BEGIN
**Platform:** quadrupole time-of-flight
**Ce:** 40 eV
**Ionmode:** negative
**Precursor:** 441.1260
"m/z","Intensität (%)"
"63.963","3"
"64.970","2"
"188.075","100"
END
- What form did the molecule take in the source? [M+HCOO]-
- Which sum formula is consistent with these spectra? C19H25ClN2O3S
- Which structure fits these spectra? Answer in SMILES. O=C(NC1CC(c2ccccc2Cl)C1)N1CCC2(CCC2)S(=O)(=O)CC1
- Chemical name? 5,5-dioxo-N-[(1r,3r)-3-(2-chlorophenyl)cyclobutyl]-5lambda6-thia-8-azaspiro[3.6]decane-8-carboxamide
